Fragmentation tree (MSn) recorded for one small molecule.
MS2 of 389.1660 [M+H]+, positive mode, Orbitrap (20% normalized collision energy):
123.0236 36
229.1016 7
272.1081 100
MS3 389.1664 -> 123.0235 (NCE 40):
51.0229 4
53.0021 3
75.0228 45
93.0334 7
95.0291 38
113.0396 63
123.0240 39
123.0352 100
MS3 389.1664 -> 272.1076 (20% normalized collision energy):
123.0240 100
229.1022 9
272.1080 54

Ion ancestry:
C24H22FN2O2+ -(C17H18N2O)-> C7H4FO+
C24H22FN2O2+ -(C8H7N)-> C16H15FNO2+
Q: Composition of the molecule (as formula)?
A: C24H21FN2O2
Q: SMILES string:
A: c1ccc(F)c(C(=O)NCC(c2ccc(OC)cc2)c2c[nH]c3ccccc23)c1
Q: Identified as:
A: 2-fluoro-N-[2-(1H-indol-3-yl)-2-(4-methoxyphenyl)ethyl]benzamide
